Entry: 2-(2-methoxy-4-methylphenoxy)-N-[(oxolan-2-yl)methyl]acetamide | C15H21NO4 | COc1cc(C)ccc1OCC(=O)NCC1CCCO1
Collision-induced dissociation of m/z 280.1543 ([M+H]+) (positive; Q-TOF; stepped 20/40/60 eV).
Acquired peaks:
abundant: 135.045 136.053 151.076 280.155. less abundant: 77.040 78.047 84.058 85.066 91.056 102.092 114.092 121.066 123.045 123.081 138.068 196.098 262.145. low abundance: 95.050 108.058 142.087.
